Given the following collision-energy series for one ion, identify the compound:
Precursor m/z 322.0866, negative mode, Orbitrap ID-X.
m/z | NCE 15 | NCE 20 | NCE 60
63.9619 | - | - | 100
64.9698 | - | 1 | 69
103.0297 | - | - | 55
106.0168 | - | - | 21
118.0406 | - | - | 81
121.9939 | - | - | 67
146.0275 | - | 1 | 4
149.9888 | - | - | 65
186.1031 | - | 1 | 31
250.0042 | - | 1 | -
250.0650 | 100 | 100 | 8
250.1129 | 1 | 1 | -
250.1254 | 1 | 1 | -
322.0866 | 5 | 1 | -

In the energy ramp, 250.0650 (C11H12N3O2S-) starts as the base peak and 63.9619 (O2S-) ends as it.
Adduct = [M-H]-
Fragments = 250.0650 C11H12N3O2S-; 149.9888 C6H2N2OS-; 121.9939 C5H2N2S-; 103.0297 C6H3N2-; 64.9698 HO2S-; 63.9619 O2S-
Formula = C14H17N3O4S
Smiles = N#Cc1cncc(S(=O)(=O)N(CCC(=O)O)C2CCCC2)c1
